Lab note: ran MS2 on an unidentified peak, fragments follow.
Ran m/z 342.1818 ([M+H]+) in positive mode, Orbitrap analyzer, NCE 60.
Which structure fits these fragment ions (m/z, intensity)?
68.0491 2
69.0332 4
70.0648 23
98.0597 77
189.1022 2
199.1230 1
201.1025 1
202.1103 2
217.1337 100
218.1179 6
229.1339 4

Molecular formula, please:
C19H23N3O3
Name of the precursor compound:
Coluracetam
Tentative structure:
Cc1oc2nc3c(c(NC(=O)CN4CCCC4=O)c2c1C)CCCC3
